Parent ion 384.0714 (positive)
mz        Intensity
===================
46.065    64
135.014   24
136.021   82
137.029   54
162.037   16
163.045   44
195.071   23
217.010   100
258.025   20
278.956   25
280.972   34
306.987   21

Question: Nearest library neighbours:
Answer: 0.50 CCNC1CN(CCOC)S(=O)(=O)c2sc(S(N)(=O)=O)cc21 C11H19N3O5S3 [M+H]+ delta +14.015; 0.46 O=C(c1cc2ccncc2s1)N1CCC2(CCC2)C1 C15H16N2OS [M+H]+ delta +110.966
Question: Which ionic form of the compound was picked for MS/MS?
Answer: [M+H]+
Question: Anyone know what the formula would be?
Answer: C12H21N3O5S3
Question: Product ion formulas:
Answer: 306.987 C9H11N2O4S3+; 280.972 C7H9N2O4S3+; 278.956 C7H7N2O4S3+; 217.010 C7H9N2O2S2+; 137.029 C7H7NS+; 136.021 C7H6NS+; 135.014 C7H5NS+; 46.065 C2H8N+
Question: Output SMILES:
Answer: CCNC1CN(CCCOC)S(=O)(=O)c2sc(S(N)(=O)=O)cc21
Question: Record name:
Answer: Brinzolamide
Question: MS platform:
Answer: Orbitrap ID-X, MSn scans merged into one pseudo-MS2
Question: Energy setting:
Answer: merged NCE 20/30/40/60
